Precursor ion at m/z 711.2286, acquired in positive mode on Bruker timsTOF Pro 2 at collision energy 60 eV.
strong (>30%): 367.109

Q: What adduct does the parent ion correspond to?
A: [2M+Na]+
Q: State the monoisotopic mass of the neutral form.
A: 344.1195
Q: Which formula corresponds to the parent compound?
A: C18H20N2O3S
